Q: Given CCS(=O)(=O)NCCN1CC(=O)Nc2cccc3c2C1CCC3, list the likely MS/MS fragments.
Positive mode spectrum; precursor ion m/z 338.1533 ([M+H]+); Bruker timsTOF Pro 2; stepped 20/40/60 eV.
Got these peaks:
INTENSE [>30%]: 136.0432 [C4H10NO2S+] / 165.0696 / 338.1543 [C16H24N3O3S+]
MODERATE [5-30%]: 130.0661 [C9H8N+] / 131.0744 [C9H9N+] / 146.0969 [C10H12N+] / 186.0919 [C12H12NO+]
FAINT [<5%]: 99.0924 / 119.0278 [C3H7N2OS+] / 147.0593 [C5H11N2OS+] / 158.0606 [C10H8NO+] / 158.0967 [C11H12N+] / 174.0916 [C11H12NO+] / 245.1524
CCS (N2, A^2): 174.2
